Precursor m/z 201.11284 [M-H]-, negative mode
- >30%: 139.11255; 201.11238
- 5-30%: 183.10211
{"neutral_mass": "202.1205", "formula": "C10H18O4", "fragments": "183.10211 C10H15O3-; 139.11255 C9H15O-", "groups": "carboxylic acid; long alkyl chain", "smiles": "O=C(O)CCCCCCCCC(=O)O", "name": "sebacic acid", "instrument": "Orbitrap ID-X", "collision_energy": "20% (normalized)"}
